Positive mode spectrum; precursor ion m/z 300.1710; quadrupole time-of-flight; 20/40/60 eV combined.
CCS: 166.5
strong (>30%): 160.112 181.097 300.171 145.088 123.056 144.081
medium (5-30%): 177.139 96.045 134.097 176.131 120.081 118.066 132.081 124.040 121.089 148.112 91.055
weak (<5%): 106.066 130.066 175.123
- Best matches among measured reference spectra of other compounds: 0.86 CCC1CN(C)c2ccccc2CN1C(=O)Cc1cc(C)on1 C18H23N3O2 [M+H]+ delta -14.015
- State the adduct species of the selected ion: [M+H]+
- Formula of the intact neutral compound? C17H21N3O2
- Contained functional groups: amide; aniline nitrogen; benzene ring
- SMILES: c12ccccc1N(C)CC(C)N(C(=O)Cc1cc(C)on1)C2
